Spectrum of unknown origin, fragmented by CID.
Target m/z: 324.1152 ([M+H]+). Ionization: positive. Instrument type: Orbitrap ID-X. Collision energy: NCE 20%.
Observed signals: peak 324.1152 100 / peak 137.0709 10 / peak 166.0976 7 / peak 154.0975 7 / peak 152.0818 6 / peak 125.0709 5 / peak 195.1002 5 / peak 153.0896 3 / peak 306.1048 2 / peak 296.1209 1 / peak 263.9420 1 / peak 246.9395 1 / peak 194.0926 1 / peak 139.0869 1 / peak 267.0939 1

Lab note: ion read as [M+H]+, so M = 324.1152 - 1.0073 = 323.1079 Da.
Mass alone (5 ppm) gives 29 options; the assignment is C15H15F2N3O3, error -0.7 ppm, RDBE 9.
Explaining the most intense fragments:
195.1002 C9H13N3O2+, loss of C6H3F2O
166.0976 C8H12N3O+, loss of C7H4F2O2
154.0975 C7H12N3O+, loss of C8H4F2O2
152.0818 C7H10N3O+, loss of C8H6F2O2
137.0709 C7H9N2O+, loss of C8H7F2NO2
125.0709 C6H9N2O+, loss of C9H7F2NO2
For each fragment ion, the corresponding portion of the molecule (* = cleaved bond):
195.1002 *CC(=O)N1CCc2c(n(C)[nH]c2=O)C1
154.0975 *N1CCc2c(n(C)[nH]c2=O)C1
152.0818 *N1CCc2c(n(C)[nH]c2=O)C1
137.0709 *CCc1c(C*)n(C)[nH]c1=O
What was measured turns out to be Cn1[nH]c(=O)c2c1CN(C(=O)COc1cc(F)cc(F)c1)CC2, i.e. C15H15F2N3O3.
